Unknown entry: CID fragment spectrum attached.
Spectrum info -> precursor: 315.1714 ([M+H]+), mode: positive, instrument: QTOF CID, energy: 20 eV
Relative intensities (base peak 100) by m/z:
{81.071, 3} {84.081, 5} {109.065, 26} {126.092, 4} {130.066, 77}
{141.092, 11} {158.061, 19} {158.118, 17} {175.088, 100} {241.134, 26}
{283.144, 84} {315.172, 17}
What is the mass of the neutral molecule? 314.1630. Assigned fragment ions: 283.144 C17H19N2O2+, 241.134 C15H17N2O+, 175.088 C10H11N2O+, 130.066 C9H8N+, 109.065 C7H9O+. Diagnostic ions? 130.066 = indolylmethyl (quinolinium). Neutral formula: C18H22N2O3. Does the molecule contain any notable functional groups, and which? ester, amide, methoxy, benzene ring, indole. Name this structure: methyl 2-{1-[2-(1H-indol-3-yl)acetamido]cyclopentyl}acetate. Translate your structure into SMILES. COC(=O)CC1(NC(=O)Cc2c[nH]c3ccccc23)CCCC1.
